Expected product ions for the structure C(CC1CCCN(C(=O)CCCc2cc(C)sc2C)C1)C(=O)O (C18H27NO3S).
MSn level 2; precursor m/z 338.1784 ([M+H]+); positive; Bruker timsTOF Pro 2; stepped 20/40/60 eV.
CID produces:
low abundance (0-5%): 81.071 [C6H9+] 91.055 [C7H7+] 95.087 [C7H11+] 97.012 [C5H5S+] 119.086 148.035 [C9H8S+]
less abundant (5-30%): 96.082 [C6H10N+] 111.027 [C6H7S+] 139.058 [C8H11S+] 140.108 [C8H14NO+] 153.074 [C9H13S+] 163.059 [C10H11S+] 226.145 [C12H20NO3+]
abundant (30-100%): 125.043 [C7H9S+] 158.118 [C8H16NO2+] 181.069 [C10H13OS+] 338.180 [C18H28NO3S+]
Collision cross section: 178.7
